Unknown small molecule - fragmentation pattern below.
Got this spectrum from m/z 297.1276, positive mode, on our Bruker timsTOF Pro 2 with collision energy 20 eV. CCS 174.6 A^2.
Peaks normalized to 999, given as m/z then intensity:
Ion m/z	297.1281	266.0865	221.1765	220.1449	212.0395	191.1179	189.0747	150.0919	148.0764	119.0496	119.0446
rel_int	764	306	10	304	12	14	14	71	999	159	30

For [M+H]+ the neutral molecule weighs 297.1276 - 1.0073 = 296.1203.
Mass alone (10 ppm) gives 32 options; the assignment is C14H20N2O3S, error +2.9 ppm, RDBE 6.
MS2 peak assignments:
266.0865 C13H16NO3S+, loss of methylamine (CH5N)
150.0919 C9H12NO+, loss of C5H9NO2S
148.0764 C9H10NO+, loss of C5H11NO2S
119.0496 C8H7O+, loss of C6H14N2O2S
Candidate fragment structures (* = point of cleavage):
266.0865 *C(=O)c1cccc(CN2CCCS(=O)(=O)CC2)c1
150.0919 *Cc1cccc(C(=O)NC)c1
148.0764 *Cc1cccc(C(=O)NC)c1
119.0496 *Cc1cccc(C(*)=O)c1
We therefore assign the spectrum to CNC(=O)c1cccc(CN2CCCS(=O)(=O)CC2)c1, a compound of formula C14H20N2O3S.
